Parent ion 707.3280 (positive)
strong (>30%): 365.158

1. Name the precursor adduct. [2M+Na]+
2. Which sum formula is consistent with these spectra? C18H22N4O3
3. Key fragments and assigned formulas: 365.158 C18H22N4NaO3+
4. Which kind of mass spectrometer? Bruker timsTOF Pro 2
5. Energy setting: 20 eV
6. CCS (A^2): 258.6
